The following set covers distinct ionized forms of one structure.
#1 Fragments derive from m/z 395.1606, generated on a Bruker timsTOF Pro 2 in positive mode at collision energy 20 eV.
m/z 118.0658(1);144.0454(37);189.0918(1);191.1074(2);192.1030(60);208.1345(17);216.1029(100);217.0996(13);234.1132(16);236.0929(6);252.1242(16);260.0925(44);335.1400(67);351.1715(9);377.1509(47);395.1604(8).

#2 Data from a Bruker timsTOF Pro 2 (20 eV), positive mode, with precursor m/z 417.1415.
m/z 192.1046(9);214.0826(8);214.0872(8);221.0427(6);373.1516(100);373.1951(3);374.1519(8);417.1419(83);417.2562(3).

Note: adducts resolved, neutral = 394.1533 from 395.1606 as [M+H]+; 394.1523 from 417.1415 as [M+Na]+.
Q: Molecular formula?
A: C22H22N2O5
Q: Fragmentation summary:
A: from the [M+Na]+ precursor, 373.1516 C21H22N2NaO3+; 214.0872 C13H12NO2+; 214.0826 C11H13NNaO2+
Q: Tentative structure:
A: c1(OC)cc2c(cc1OC)C(CC(=O)O)N(C(=O)c1cc3ccccc3[nH]1)CC2
